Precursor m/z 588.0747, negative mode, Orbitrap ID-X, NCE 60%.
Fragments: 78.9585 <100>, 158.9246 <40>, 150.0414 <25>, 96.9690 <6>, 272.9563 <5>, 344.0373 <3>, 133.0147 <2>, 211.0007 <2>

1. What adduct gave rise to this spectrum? [M-H]-
2. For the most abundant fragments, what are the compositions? 272.9563 C5H7O9P2-, 158.9246 HO6P2-, 96.9690 H2O4P-, 78.9585 O3P-
3. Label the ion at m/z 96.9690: H2O4P-
4. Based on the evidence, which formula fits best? C16H25N5O15P2
5. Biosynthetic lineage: Carbohydrates; Nucleosides
6. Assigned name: GDP-L-fucose
7. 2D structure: n1c(N)[nH]c2c(ncn2C2OC(COP(=O)(O)OP(=O)(O)OC3OC(C)C(O)C(O)C3O)C(O)C2O)c1=O
